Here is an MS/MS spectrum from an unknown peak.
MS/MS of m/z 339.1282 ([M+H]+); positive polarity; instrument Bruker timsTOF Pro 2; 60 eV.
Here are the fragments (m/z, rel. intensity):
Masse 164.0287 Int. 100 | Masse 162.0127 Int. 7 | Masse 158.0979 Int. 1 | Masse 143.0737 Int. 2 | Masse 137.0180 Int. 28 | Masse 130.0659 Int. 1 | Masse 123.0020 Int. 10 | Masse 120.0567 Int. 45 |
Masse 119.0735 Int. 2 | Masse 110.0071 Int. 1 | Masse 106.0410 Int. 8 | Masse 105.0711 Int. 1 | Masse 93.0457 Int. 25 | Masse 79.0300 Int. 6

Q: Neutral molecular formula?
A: C18H18N4OS
Q: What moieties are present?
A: amide, benzene ring, thiazole, pyrimidine
Q: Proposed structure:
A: s1c(C(=O)Nc2cc(CC)ccc2CC)cnc1-c1ncccn1
